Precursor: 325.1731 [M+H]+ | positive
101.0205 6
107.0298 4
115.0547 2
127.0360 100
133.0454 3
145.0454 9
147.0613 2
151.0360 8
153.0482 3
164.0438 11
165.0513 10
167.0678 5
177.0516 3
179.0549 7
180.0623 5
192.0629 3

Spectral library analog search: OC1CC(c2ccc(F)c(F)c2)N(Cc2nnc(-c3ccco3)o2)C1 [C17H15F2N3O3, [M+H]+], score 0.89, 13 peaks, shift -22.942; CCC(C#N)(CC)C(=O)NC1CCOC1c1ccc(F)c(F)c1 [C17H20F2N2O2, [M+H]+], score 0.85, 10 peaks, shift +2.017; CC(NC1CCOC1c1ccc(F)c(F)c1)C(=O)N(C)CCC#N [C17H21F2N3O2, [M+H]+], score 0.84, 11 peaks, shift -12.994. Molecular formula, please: C17H22F2N2O2. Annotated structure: O=C(CN1CC(O)CC1c1ccc(F)c(F)c1)NCC1CCC1. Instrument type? Bruker timsTOF Pro 2. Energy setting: 60 eV. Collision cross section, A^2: 178.3.
